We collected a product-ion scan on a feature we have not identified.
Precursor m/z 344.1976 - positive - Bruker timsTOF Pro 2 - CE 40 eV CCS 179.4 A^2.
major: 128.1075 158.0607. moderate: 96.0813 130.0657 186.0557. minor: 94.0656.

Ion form [M+H]+; neutral M computed as 344.1976 - 1.0073 = 343.1903.
Even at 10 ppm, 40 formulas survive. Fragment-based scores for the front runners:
C19H25N3O3 +2.1 ppm, 100%
C9H23F2N9O3 +3.3 ppm, 96%
C24H25NO -9.6 ppm, 93%
C15H21N9O +10.0 ppm, 93%
Record: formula C19H25N3O3; mass accuracy +2.1 ppm; RDBE 9; chosen by fragment support.
Interpreting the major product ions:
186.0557 C11H8NO2+, loss of C8H18N2O
158.0607 C10H8NO+, loss of C9H18N2O2
130.0657 C9H8N+, loss of C10H18N2O3
128.1075 C7H14NO+, loss of C12H12N2O2
96.0813 C6H10N+, loss of C13H16N2O3
94.0656 C6H8N+, loss of C13H18N2O3
Proposed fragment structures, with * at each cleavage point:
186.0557 *C(=O)Cc1cc2ccccc2[nH]c1=O
158.0607 *Cc1cc2ccccc2[nH]c1=O
128.1075 *CC1CC(OC)CN1C
96.0813 *CC1CC(*)CN1C
Spectrum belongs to N-{[(2S,4S)-4-methoxy-1-methylpyrrolidin-2-yl]methyl}-N-methyl-2-(2-oxo-1,2-dihydroquinolin-3-yl)acetamide (C19H25N3O3); structure given as COC1CC(CN(C)C(=O)Cc2cc3ccccc3[nH]c2=O)N(C)C1.
